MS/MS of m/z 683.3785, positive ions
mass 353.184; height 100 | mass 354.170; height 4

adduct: [2M+Na]+
neutral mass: 330.1943
formula: C19H26N2O3
instrument: Bruker timsTOF Pro 2
collision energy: 60 eV
ccs: 255.0
